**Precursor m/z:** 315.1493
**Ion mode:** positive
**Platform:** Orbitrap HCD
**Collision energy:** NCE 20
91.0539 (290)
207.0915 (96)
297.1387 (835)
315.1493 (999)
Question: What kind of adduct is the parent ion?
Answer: [M+H]+
Question: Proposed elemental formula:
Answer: C21H18N2O
Question: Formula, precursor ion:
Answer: C21H19N2O+
Question: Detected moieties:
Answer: alcohol, benzene ring, imidazole
Question: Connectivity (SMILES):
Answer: OC(c1ccccc1)c1nc2ccccc2n1Cc1ccccc1
